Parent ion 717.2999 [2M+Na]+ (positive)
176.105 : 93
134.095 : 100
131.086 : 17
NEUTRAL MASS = 347.1555
FORMULA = C19H25NO3S
FRAGMENTS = 176.105 C9H15NNaO+, 134.095 C7H13NNa+, 131.086 C10H11+
SMILES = O=C(CS(=O)(=O)C1CCCc2ccccc21)NC(C1CC1)C1CC1
INSTRUMENT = Bruker timsTOF Pro 2
COLLISION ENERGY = 60 eV
CCS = 268.7
